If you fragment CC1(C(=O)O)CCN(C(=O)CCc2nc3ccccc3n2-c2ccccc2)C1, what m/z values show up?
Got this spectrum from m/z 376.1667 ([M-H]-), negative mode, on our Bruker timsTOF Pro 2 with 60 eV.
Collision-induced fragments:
117.0344	7
117.0453	14
128.0713	21
130.0534	100
143.0614	7
145.0773	9
171.0576	3
191.0613	7
193.0775	7
206.0849	2
217.0768	10
219.0926	61
221.1090	10
